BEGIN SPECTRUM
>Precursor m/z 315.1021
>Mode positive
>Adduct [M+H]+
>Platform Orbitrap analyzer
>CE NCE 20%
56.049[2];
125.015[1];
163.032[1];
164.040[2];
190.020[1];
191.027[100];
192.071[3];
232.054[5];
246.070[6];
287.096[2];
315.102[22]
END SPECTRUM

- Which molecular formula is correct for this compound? C14H14N6OS
- Precursor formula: C14H15N6OS+
- Identify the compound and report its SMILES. Cc1nc(-n2cccc2)sc1C(=O)N1CC(n2ccnn2)C1
